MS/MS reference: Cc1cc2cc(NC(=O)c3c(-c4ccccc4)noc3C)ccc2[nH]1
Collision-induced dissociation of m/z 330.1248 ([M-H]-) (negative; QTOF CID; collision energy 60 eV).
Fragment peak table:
155.062 100
183.057 77
144.069 60
115.043 54
129.060 50
184.062 48
82.029 43
171.054 34
